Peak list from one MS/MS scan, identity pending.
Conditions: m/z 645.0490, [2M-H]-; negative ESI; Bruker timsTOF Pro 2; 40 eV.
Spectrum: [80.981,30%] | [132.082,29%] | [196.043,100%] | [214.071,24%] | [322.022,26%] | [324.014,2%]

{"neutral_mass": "323.0286", "fragments": "322.022 C14H12NO4S2-; 196.043 C9H10NO2S-; 132.082 C9H10N-; 80.981 C4HS-", "formula": "C14H13NO4S2", "rdbe": "9", "groups": "carboxylic acid; aniline nitrogen; sulfonamide; benzene ring; thiophene", "smiles": "CC1CN(S(=O)(=O)c2cc(C(=O)O)cs2)c2ccccc21"}
